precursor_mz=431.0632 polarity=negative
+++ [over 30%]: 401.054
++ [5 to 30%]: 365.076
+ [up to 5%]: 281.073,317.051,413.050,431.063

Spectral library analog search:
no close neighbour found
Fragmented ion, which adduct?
[M-H]-
Chemical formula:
C21H18ClFN2O3S
Which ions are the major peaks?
401.054 C20H15ClFN2O2S-; 365.076 C20H14FN2O2S-
Unsaturation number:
13
Structure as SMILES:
O=C(NC(CO)c1ccc(Cl)c(F)c1)c1ccc(CNC(=O)c2cccs2)cc1
MS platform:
Bruker timsTOF Pro 2
Energy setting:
20 eV
Collision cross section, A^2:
214.1
